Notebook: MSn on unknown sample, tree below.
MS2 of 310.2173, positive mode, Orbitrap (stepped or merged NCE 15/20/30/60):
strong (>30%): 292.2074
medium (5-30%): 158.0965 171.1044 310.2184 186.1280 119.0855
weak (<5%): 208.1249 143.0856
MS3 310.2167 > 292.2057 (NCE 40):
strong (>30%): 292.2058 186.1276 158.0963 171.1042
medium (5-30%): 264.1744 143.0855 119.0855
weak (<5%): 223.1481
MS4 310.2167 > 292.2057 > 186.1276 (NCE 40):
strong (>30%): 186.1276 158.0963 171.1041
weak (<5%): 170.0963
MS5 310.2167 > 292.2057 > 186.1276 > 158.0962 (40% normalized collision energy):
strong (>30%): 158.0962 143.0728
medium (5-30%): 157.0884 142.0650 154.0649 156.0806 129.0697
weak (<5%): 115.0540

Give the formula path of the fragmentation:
C21H28NO+ -(H2O)-> C21H26N+ -(C8H10)-> C13H16N+ -(C2H4)-> C11H12N+
Question: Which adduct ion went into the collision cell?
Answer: [M+H]+
Question: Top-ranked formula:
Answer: C21H27NO
Question: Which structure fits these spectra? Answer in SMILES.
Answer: Cc1cc(C)cc(C(O)(c2cc(C)cc(C)c2)C2CCCN2)c1
